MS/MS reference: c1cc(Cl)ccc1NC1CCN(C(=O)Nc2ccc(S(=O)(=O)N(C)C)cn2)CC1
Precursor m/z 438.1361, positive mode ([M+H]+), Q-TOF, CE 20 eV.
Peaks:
- BIG PEAKS (above 30% of base peak): 211.1002 [C11H16ClN2+] 228.0443
- MID-SIZE PEAKS (5-30%): 84.0815 [C5H10N+] 438.1369 [C19H25ClN5O3S+]
Ion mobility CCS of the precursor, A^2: 217.6
